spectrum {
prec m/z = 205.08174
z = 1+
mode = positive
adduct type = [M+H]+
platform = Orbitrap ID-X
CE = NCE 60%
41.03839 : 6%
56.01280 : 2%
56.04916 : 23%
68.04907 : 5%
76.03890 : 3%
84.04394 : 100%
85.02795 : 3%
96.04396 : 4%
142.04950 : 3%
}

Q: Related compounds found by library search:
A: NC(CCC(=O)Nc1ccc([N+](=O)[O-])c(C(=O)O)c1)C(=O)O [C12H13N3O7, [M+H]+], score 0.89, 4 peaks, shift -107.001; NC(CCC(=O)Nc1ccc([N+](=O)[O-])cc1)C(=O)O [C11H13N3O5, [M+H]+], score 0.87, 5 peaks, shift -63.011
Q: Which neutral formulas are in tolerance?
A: C7H12N2O5 (-0.8 ppm), C10H17ClS (+2.5 ppm), C13H10F2 (-2.9 ppm)
Q: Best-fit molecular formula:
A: C7H12N2O5
Q: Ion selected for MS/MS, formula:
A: C7H13N2O5+
Q: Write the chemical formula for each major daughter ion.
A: 84.04394 C4H6NO+; 56.04916 C3H6N+; 41.03839 C3H5+
Q: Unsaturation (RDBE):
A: 3
Q: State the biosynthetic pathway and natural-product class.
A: Amino acids and Peptides; Small peptides; Dipeptides
Q: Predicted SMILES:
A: NC(CCC(=O)NCC(=O)O)C(=O)O
Q: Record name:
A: gamma-Glu-Gly
